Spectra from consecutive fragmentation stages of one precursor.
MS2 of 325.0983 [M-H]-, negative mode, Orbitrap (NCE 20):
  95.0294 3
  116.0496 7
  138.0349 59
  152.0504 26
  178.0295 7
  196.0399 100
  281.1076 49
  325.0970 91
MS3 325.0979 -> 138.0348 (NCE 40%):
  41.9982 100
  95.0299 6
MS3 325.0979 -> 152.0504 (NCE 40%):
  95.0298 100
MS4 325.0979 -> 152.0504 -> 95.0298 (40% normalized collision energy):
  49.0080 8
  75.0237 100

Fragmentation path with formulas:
C18H14FN2O3- -(C8H10FNO3)-> C10H4N-
C18H14FN2O3- -(C7H8FNO3)-> C11H6N-
Which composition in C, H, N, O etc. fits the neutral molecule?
C18H15FN2O3
Superclass/class:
Benzenoids > Benzene and substituted derivatives > Benzoic acids and derivatives
Structure, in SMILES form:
O=C(NC(Cc1c[nH]c2ccccc12)C(=O)O)c1ccc(F)cc1
